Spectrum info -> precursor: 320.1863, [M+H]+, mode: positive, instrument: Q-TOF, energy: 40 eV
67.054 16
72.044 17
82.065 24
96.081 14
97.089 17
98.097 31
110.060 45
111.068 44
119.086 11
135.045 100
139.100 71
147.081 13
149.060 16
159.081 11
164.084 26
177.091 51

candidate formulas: C18H25NO4 (+2.1 ppm), C12H26N5O3P (+5.3 ppm), C16H22FN5O (-5.7 ppm), C13H23F2N5O2 (-9.3 ppm); 20 CHNOPSFCl formulas within 10 ppm
formula: C18H25NO4
precursor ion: C18H26NO4+
smiles: CN(CC1(CO)CC1)C(=O)COc1cccc2c1OC(C)(C)C2
